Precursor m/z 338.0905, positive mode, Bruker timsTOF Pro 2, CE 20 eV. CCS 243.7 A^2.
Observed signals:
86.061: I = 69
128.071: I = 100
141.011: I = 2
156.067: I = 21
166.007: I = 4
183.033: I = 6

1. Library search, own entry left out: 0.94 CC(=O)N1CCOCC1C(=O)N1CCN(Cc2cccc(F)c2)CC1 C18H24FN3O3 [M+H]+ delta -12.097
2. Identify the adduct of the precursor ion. [M+H]+
3. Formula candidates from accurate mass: C15H16ClN3O4 (+0.9 ppm), C14H16N3O5P (+1.4 ppm), C11H20ClF3NO3P (+3.2 ppm), C8H21ClN3O7P (+7.9 ppm), C9H14F2N7O3P (-9.4 ppm); 83 CHNOPSFCl formulas within 10 ppm
4. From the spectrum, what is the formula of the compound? C15H16ClN3O4
5. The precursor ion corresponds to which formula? C15H17ClN3O4+
6. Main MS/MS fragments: 183.033 C8H8ClN2O+; 128.071 C6H10NO2+; 86.061 C4H8NO+
7. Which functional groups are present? amide, alcohol, benzene ring, pyrrolidine, aryl chloride
8. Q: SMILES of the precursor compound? CC(=O)N1CC(O)CC1c1nc(COc2ccc(Cl)cc2)no1
